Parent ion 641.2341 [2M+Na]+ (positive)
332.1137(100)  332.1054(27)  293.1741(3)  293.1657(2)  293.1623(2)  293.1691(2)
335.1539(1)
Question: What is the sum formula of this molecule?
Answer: C16H15N5O2
Question: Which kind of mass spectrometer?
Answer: Bruker timsTOF Pro 2
Question: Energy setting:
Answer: 20 eV
Question: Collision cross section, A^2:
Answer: 245.3
